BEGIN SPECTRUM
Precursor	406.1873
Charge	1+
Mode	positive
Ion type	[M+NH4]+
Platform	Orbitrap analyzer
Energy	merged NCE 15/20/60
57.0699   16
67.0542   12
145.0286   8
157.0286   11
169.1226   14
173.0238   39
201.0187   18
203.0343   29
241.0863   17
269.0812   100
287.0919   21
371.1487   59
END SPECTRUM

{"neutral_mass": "388.1522", "candidate_formulas": "C15H26F2O9 (-2.6 ppm), C21H24O7 (+3.3 ppm), C19H26F2O4S (+3.8 ppm); 59 CHNOPSFCl formulas within 5 ppm", "formula": "C21H24O7", "fragments": "371.1487 C21H23O6+, 287.0919 C16H15O5+, 269.0812 C16H13O4+, 203.0343 C11H7O4+, 173.0238 C10H5O3+", "class": "Furanocoumarins", "smiles": "CC(C)CC(=O)OC(COc1c2occc2cc2ccc(=O)oc12)C(C)(C)O", "name": "Heraclenol 2'-O-isovalerate"}
